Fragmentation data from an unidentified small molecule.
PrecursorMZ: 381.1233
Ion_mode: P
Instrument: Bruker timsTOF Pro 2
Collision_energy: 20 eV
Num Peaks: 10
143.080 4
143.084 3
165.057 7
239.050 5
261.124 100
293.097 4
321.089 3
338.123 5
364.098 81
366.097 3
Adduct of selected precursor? [M+H]+
What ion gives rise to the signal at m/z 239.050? C10H11N2O3S+
Composition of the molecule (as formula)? C16H20N4O5S
What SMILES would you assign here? COc1cc(OC)cc(-c2nnc(SC(C(=O)NC(N)=O)C(C)C)o2)c1
Which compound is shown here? (2-{[5-(3,5-dimethoxyphenyl)-1,3,4-oxadiazol-2-yl]sulfanyl}-3-methylbutanoyl)urea
